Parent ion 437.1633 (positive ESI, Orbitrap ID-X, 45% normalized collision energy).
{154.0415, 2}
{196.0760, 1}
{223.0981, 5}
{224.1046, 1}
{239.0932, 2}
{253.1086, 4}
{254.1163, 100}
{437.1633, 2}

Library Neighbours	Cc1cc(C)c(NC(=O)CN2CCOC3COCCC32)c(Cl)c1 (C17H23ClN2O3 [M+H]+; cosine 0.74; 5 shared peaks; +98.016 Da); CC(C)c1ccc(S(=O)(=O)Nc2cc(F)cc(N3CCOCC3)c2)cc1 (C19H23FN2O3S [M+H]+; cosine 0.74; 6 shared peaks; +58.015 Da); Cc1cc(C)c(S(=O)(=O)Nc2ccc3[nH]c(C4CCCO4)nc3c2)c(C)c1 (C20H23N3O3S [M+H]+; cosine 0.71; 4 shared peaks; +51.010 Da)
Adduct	[M+H]+
Candidate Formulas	C23H27ClF2N2S (+2.0 ppm), C23H24N4O3S (-2.0 ppm), C17H29ClN4O5S (+3.0 ppm); 110 CHNOPSFCl formulas within 5 ppm
Formula	C23H24N4O3S
Groups	methoxy, aniline nitrogen, sulfonamide, benzene ring, imidazole
Smiles	Cc1ccc(-c2cn3nc(OC)ccc3n2)cc1NS(=O)(=O)c1cc(C)c(C)cc1C
